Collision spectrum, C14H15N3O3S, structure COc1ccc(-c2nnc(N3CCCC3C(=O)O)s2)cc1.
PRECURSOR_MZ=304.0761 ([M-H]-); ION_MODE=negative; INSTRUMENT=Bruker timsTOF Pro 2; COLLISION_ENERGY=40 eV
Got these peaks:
ms2 = [
    (104.027,13),
    (118.030,41),
    (132.033,4),
    (132.036,6),
    (132.061,2),
    (147.056,2),
    (150.003,21),
    (217.030,100),
    (232.056,21)
]
CCS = 178.4
